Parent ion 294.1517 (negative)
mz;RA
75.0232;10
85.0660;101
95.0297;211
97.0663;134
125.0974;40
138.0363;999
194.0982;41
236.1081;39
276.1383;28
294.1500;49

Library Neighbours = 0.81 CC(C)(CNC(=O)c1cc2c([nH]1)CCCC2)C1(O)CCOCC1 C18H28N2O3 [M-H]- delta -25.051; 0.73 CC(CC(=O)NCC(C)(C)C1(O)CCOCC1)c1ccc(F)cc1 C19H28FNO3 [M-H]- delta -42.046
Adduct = [M-H]-
Formula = C16H22FNO3
Precursor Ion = C16H21FNO3-
Fragments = 138.0363 C7H5FNO-; 97.0663 C6H9O-; 95.0297 C6H4F-
Groups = amide; alcohol; benzene ring; aryl fluoride
Name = 3-fluoro-N-[2-(4-hydroxyoxan-4-yl)-2-methylpropyl]benzamide
Smiles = CC(C)(CNC(=O)c1cccc(F)c1)C1(O)CCOCC1
Instrument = Bruker timsTOF Pro 2
Collision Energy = 40 eV
Ccs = 170.6
